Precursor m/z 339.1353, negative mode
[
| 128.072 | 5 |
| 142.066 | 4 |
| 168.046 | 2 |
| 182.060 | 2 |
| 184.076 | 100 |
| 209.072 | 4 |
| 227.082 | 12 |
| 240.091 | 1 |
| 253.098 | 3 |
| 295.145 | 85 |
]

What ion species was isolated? [M-H]-. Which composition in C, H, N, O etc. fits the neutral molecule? C19H20N2O4. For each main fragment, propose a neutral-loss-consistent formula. 295.145 C18H19N2O2-; 227.082 C13H11N2O2-; 184.076 C12H10NO-. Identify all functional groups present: carboxylic acid; amide; benzene ring; pyridine; piperidine. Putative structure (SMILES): c1ccc(-c2cc(C(=O)N3CCCC(C(=O)O)C3)c(=O)[nH]c2C)cc1. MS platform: Bruker timsTOF Pro 2. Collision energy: 40 eV. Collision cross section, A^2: 185.6.
